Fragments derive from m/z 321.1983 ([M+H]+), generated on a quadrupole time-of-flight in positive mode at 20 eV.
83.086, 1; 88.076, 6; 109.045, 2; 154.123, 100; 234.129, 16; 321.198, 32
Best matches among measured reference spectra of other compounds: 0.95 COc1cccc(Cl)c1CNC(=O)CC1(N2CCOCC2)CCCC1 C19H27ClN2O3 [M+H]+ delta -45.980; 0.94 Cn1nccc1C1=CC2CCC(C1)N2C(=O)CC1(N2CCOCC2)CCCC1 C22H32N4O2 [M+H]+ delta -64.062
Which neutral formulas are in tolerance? C19H29O2P (+1.6 ppm), C17H30ClFO2 (-2.5 ppm), C18H25FN2O2 (+3.2 ppm), C18H28N2OS (-3.8 ppm), C15H26F6 (-8.9 ppm); 21 CHNOPSFCl formulas within 10 ppm
What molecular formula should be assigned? C18H25FN2O2
Main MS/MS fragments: 234.129 C14H17FNO+, 154.123 C9H16NO+, 88.076 C4H10NO+
Molecular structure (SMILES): O=C(CC1(N2CCOCC2)CCCC1)NCc1ccc(F)cc1
